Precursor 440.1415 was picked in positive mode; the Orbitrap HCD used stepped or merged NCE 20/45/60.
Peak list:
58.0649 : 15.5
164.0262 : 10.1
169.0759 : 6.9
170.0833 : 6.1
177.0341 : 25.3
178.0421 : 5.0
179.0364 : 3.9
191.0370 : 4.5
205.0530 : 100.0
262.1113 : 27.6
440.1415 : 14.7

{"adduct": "[M+H]+", "formula": "C23H23Cl2N5", "smiles": "CN(CCNc1ccnc2cc(Cl)ccc12)CCNc1ccnc2cc(Cl)ccc12"}
